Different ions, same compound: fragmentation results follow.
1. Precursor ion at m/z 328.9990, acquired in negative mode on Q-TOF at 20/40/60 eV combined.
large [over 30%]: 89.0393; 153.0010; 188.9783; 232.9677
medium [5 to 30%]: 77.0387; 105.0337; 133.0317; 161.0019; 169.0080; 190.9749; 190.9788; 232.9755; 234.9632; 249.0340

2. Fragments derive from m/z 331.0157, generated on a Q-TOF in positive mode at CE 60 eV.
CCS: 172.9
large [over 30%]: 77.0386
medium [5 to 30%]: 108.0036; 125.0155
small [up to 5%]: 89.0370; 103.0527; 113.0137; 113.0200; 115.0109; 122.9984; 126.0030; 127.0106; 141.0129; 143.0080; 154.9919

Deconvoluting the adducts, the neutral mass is 330.0063 from 328.9990 as [M-H]-; 330.0084 from 331.0157 as [M+H]+.
1. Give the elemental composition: C12H11ClN2O5S
2. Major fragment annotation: from the [M-H]- precursor, 232.9677 C8H6ClO4S-, 188.9783 C7H6ClO2S-, 161.0019 C4H5N2O3S-, 153.0010 C7H5O2S-, 89.0393 C7H5-
3. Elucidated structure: Cc1oncc1NS(=O)(=O)c1cc(Cl)c(C)c(C(=O)O)c1
